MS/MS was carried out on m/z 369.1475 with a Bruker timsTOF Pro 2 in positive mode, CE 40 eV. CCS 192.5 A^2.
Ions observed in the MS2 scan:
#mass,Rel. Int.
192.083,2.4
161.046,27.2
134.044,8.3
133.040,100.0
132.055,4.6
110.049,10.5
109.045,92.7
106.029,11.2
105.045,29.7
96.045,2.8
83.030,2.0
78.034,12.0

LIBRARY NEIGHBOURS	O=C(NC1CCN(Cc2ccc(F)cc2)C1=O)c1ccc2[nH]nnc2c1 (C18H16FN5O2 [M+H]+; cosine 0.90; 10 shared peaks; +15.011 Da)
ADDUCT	[M+H]+
FORMULA	C18H17FN6O2
GROUPS	amide; lactam; benzene ring; pyridine; aryl fluoride
SMILES	Cn1nnc2cc(C(=O)NC3CCN(Cc4ccc(F)cc4)C3=O)cnc21
